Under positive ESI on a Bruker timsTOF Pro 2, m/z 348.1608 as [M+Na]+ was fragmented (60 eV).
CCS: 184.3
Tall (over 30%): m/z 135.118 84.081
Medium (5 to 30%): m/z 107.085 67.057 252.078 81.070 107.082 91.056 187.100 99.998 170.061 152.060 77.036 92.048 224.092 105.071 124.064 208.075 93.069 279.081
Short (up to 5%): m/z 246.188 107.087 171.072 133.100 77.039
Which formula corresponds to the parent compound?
C17H27NO3S
Resolved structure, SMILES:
CS(=O)(=O)CC1(CNC(=O)C2C3CC4CC(C3)CC2C4)CC1
